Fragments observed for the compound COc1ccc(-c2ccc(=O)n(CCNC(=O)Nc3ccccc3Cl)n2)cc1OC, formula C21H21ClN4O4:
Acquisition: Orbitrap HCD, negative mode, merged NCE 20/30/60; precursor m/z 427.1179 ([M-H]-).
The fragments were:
- 30-100%: 231.0775 [C12H11N2O3-]	126.0112 [C6H5ClN-]
- 5-30%: 216.0535	205.0134	195.0330 [C9H8ClN2O-]	188.0471	173.0237	169.0172 [C7H6ClN2O-]	147.0444	146.0366 [C7H4N3O-]	90.0343 [C6H4N-]	41.9980 [CNO-]
